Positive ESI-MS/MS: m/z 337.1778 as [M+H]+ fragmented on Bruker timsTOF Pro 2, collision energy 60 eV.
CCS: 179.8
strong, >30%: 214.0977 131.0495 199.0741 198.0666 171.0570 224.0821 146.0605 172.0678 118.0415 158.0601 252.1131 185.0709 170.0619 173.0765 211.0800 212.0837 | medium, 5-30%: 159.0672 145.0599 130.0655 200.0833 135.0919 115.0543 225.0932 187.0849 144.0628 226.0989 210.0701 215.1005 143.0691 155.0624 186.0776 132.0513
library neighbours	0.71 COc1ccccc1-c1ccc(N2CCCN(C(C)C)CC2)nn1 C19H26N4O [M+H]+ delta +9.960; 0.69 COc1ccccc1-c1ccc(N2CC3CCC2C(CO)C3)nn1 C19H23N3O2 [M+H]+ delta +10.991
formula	C18H20N6O
fragments	214.0977 C12H12N3O+; 199.0741 C9H7N6+; 198.0666 C11H8N3O+
groups	methoxy, benzene ring, piperidine
smiles	COc1ccccc1-c1ccc(N2CCC(n3ccnn3)CC2)nn1
